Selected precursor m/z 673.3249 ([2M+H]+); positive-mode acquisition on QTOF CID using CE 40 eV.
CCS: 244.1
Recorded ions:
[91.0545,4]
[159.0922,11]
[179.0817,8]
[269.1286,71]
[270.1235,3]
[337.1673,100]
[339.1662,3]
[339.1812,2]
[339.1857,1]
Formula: C19H20N4O2
Name: 6-(benzyloxy)-N-[3-(1H-imidazol-1-yl)propyl]pyridine-3-carboxamide
Smiles: O=C(NCCCn1ccnc1)c1ccc(OCc2ccccc2)nc1
